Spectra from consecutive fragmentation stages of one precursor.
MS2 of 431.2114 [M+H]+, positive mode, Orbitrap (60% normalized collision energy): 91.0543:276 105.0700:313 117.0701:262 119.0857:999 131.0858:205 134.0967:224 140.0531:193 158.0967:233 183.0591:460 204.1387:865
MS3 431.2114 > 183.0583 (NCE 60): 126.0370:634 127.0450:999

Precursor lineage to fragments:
C22H31N4O3S+ -(C14H20N2O2)-> C8H11N2OS+
So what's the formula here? C22H30N4O3S
What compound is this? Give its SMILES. C(=O)(NCCc1sc(C)nc1C)C(=O)NC(CN1CCOCC1)c1ccc(C)cc1
